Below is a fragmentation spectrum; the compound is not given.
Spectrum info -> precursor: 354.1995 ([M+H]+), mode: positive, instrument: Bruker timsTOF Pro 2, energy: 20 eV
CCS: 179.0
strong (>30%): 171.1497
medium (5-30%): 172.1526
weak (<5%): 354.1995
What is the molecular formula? C18H25F2N3O2. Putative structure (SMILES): O=C(NCCc1c(F)cccc1F)N1CCN(C2CCOCC2)CC1.
